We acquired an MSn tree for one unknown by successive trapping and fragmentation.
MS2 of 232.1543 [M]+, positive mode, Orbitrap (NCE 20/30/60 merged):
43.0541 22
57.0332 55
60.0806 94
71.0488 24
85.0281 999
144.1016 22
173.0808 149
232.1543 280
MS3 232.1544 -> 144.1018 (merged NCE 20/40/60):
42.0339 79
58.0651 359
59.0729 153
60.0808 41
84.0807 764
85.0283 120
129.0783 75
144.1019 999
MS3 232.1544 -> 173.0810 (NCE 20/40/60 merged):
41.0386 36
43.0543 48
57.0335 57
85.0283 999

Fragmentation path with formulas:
C11H22NO4+ -(C4H8O2)-> C7H14NO2+
C11H22NO4+ -(C3H9N)-> C8H13O4+
1. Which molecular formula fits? C11H22NO4+
2. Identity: O-Butanoylcarnitine
3. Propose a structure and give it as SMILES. CCCC(=O)OC(CC(=O)O)C[N+](C)(C)C
